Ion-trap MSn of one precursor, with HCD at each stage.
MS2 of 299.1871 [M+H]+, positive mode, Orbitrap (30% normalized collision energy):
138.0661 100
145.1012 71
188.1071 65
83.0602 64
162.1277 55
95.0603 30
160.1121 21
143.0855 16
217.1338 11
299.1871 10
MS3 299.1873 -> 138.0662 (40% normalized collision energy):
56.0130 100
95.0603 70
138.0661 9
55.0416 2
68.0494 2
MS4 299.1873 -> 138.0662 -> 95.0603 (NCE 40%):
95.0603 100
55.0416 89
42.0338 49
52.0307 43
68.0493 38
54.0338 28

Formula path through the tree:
C17H23N4O+ -(C11H15N)-> C6H8N3O+ -(CHNO)-> C5H7N2+
{"formula": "C17H22N4O", "smiles": "Cn1nccc1CNC(=O)N1CCC(Cc2ccccc2)C1", "name": "3-benzyl-N-[(1-methyl-1H-pyrazol-5-yl)methyl]pyrrolidine-1-carboxamide"}
